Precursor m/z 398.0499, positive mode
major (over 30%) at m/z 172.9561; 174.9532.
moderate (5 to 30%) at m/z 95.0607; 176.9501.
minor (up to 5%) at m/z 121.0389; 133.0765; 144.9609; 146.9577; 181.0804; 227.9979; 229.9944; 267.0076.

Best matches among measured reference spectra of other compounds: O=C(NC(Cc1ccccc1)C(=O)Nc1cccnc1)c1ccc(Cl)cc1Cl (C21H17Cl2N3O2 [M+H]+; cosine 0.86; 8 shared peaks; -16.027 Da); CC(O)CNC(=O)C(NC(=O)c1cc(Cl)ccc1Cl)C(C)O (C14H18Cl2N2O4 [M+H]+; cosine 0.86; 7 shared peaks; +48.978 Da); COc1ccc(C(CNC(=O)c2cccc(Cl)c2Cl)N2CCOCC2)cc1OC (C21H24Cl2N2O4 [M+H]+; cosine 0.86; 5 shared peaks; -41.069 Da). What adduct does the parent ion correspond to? [M+H]+. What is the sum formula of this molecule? C17H17Cl2N3O2S. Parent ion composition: C17H18Cl2N3O2S+. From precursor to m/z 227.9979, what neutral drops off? C7H10N2OS. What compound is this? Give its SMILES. c1(C(=O)NC(CCSC)C(=O)Nc2cccnc2)ccc(Cl)cc1Cl. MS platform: Bruker timsTOF Pro 2. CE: 40 eV. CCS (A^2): 197.8.
